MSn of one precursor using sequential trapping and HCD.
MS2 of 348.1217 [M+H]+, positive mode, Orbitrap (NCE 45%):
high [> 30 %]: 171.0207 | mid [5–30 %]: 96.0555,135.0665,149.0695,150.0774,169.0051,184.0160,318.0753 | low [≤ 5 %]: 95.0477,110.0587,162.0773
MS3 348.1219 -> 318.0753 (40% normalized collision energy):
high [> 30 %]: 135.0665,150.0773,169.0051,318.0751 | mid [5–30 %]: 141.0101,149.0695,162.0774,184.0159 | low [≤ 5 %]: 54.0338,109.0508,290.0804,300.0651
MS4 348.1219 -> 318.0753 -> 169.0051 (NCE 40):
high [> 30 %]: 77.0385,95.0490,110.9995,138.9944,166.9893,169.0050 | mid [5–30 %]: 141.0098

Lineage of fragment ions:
C16H19ClN5O2+ -(C2H6)-> C14H13ClN5O2+ -(C6H7N5)-> C8H6ClO2+
Which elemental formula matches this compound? C16H18ClN5O2. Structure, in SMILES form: c1c(CNc2ccc3nc(C)nn3n2)cc(Cl)c(OCC)c1OC.
